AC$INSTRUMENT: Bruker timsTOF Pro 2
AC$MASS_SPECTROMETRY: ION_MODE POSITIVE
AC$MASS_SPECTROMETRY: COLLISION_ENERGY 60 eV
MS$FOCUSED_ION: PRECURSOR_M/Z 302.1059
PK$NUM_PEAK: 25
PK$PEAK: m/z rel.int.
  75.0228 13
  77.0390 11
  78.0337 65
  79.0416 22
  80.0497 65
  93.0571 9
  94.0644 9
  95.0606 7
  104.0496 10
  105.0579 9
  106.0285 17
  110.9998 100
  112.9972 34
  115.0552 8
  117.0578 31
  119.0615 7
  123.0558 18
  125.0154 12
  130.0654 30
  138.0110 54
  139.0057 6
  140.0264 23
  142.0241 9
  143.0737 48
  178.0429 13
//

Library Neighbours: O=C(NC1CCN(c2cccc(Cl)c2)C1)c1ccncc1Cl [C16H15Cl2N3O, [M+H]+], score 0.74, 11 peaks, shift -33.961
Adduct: [M+H]+
Candidate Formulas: C16H16ClN3O (+1.4 ppm), C14H20FNOS2 (+5.3 ppm), C9H13ClFN9 (+6.6 ppm), C13H16FNO6 (+8.2 ppm); 39 CHNOPSFCl formulas within 10 ppm
Formula: C16H16ClN3O
Rdbe: 10
Smiles: O=C(NC1CCN(c2ccc(Cl)cc2)C1)c1ccncc1
